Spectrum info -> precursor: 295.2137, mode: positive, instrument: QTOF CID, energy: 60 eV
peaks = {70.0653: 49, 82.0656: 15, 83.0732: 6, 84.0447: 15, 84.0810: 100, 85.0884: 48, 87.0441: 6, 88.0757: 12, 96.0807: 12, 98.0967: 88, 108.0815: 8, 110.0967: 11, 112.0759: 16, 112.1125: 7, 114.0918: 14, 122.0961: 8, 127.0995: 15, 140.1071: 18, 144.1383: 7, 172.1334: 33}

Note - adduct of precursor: [M+H]+
What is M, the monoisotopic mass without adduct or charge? 294.2056
Any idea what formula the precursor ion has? C15H27N4O2+
Product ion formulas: 172.1334 C9H18NO2+, 98.0967 C6H12N+, 85.0884 C5H11N+, 84.0810 C5H10N+, 70.0653 C4H8N+
Which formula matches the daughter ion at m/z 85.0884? C5H11N+
Identify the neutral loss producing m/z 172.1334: C6H9N3
Formula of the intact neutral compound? C15H26N4O2
rdbe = 5
Which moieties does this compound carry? methoxy; tertiary amine; morpholine
Q: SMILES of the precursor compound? COCC1CN(Cc2nnc3n2CCCC3)CC(C)(C)O1
Identify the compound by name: 6-(methoxymethyl)-2,2-dimethyl-4-({5H,6H,7H,8H-[1,2,4]triazolo[4,3-a]pyridin-3-yl}methyl)morpholine
